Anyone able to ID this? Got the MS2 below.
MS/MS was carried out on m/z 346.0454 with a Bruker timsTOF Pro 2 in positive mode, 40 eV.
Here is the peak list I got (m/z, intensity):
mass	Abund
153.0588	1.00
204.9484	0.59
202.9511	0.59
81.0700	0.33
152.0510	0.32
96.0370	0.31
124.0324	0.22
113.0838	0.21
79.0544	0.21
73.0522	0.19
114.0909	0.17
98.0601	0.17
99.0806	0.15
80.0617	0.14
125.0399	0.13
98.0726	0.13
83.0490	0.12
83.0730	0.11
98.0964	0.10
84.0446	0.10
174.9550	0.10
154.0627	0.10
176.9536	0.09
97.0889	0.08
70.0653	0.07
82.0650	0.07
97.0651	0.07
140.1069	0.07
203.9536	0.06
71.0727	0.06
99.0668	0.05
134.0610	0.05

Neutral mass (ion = [M+H]+): 346.0454 - 1.0073 = 345.0381 Da.
Allowing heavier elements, C14H17BrFNO3 fits at +1.6 ppm (RDBE 6).
Fragments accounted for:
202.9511 C7H5BrFO+, loss of C7H13NO2
153.0588 C8H8FNO+, loss of C6H10BrO2
152.0510 C8H7FNO+, loss of C6H11BrO2
124.0324 C7H5FO+, loss of C7H13BrNO2
113.0838 C6H11NO+, loss of C8H7BrFO2
96.0370 C6H5F+, loss of C8H13BrNO3
81.0700 C6H9+, loss of C8H9BrFNO3
Portions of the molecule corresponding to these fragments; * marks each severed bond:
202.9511 *COc1ccc(F)cc1Br
124.0324 *COc1ccc(F)cc1*
113.0838 *NCC1CCCOC1
96.0370 *c1ccc(F)cc1*
Verdict: 2-(2-bromo-4-fluorophenoxy)-N-[(oxan-3-yl)methyl]acetamide, formula C14H17BrFNO3, SMILES O=C(COc1ccc(F)cc1Br)NCC1CCCOC1.
